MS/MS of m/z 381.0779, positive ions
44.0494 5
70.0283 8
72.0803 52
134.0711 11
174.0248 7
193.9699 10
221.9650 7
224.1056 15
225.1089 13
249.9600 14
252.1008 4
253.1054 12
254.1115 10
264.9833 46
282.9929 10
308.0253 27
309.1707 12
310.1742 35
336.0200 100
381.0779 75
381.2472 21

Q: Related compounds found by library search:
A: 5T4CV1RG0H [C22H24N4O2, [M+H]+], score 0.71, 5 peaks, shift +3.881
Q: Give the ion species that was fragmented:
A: [M+H]+
Q: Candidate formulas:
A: C14H10F6N4O2 (-0.5 ppm), C14H19ClFN2O5P (+0.6 ppm), C16H17ClN4O3S (-1.0 ppm), C14H21O8PS (+3.0 ppm); 90 CHNOPSFCl formulas within 5 ppm
Q: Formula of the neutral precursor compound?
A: C16H17ClN4O3S
Q: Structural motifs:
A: amide; methoxy; tertiary amine; benzene ring; thiazole; aryl chloride
Q: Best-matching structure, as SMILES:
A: COc1ccc(Cl)c2sc(N(CCN(C)C)C(=O)c3ccno3)nc12
Q: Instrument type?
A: Orbitrap ID-X, MSn scans merged into one pseudo-MS2
Q: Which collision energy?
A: merged NCE 20/30/40/60
